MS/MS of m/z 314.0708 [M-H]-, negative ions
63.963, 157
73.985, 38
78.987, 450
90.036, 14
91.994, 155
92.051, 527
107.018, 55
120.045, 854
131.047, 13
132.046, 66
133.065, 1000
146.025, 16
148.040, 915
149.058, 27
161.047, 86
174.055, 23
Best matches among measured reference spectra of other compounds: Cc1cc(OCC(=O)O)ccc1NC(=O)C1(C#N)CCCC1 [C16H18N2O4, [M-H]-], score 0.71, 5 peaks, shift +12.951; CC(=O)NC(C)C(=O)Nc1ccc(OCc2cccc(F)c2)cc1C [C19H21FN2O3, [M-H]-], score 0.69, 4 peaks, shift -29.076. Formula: C13H17NO6S. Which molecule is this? 2-[4-(2-methanesulfonylpropanamido)-3-methylphenoxy]acetic acid. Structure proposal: c1(OCC(=O)O)ccc(NC(=O)C(C)S(C)(=O)=O)c(C)c1. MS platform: Bruker timsTOF Pro 2. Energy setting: 60 eV. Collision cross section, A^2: 174.5.
